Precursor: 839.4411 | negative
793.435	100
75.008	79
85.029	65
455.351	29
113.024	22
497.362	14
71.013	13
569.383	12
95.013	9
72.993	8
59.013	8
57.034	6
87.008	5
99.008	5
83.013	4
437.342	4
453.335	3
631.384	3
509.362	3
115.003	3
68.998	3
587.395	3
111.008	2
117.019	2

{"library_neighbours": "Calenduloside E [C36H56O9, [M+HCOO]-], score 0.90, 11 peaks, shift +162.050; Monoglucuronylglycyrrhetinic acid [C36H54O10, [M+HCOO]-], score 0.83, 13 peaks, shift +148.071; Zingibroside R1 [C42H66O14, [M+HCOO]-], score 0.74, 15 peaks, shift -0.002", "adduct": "[M+HCOO]-", "neutral_mass": "794.4453", "formula": "C42H66O14", "fragments": "793.435 C42H65O14-, 455.351 C30H47O3-, 113.024 C5H5O3-, 85.029 C4H5O2-, 75.008 C2H3O3-", "groups": "carboxylic acid; ester; alcohol; glycoside", "smiles": "CC1(C)CCC2(C(=O)OC3OC(CO)C(O)C(O)C3O)CCC3(C)C(=CCC4C5(C)CCC(OC6OC(C(=O)O)C(O)C(O)C6O)C(C)(C)C5CCC43C)C2C1", "name": "Wedelin", "reported_from": "Panax japonicus, Chenopodium quinoa, Panax stipuleanatus, Panax ginseng and 2 more", "instrument": "Orbitrap ID-X", "collision_energy": "merged NCE 15/20/60"}
